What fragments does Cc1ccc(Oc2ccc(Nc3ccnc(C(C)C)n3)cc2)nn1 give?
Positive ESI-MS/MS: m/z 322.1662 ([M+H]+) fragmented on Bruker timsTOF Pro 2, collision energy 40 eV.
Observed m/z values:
+++, >30%:
322.165, 253.109, 185.071
++, 5-30%:
307.140, 306.135, 226.097, 212.119, 212.082, 199.088, 159.080, 144.068
+, <5%:
292.119, 236.082, 213.126, 157.075, 130.065
Ion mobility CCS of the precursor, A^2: 189.7
